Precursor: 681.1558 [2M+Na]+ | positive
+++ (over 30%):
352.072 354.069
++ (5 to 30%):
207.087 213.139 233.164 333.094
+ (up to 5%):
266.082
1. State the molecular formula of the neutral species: C15H17ClFNO4
2. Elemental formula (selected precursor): C30H34Cl2F2N2NaO8+
3. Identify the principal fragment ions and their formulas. 352.072 C15H17ClFNNaO4+
4. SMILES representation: CC(Oc1ccc(F)cc1Cl)C(=O)N1CCC(C(=O)O)CC1
5. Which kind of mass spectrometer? Bruker timsTOF Pro 2
6. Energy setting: 60 eV
7. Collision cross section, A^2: 248.5
